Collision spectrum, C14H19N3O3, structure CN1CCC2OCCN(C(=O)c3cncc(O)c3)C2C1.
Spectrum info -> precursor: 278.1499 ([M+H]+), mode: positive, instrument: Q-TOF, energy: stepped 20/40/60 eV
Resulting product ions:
#M/Z,Int.
76.0178,23
80.0496,24
94.0291,421
94.0654,28
96.0812,196
114.0915,27
122.0241,280
143.0729,37
154.0653,26
156.0808,134
165.0661,191
235.1080,34
278.1500,1000
Collision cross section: 170.7
